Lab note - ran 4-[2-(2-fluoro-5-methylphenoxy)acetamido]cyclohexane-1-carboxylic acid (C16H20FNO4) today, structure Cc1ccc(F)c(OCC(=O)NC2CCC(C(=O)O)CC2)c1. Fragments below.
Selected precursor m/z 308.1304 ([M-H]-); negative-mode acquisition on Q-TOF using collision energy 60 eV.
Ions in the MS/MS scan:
(102.0350, 0.095) / (124.0555, 0.392) / (125.0403, 1.000) / (132.0481, 0.111) / (133.0438, 0.129) / (134.0613, 0.114)
CCS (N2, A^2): 179.2
